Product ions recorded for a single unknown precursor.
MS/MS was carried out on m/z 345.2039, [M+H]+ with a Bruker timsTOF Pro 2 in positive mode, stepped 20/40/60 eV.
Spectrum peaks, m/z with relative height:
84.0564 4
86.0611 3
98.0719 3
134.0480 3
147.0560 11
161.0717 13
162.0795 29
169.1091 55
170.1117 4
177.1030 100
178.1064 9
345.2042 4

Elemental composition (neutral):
C17H24N6O2
Structure, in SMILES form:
Cn1cnnc1C1CN(C(=O)Nc2ccc(C(C)(C)C)nc2)CCO1
